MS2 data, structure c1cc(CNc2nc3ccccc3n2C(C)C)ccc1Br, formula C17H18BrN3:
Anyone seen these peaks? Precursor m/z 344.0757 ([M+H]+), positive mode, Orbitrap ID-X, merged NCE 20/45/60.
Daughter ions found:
tall, over 30%: 168.9646 344.0754. medium, 5 to 30%: 133.0632 222.1027 302.0288. short, up to 5%: 90.0460.
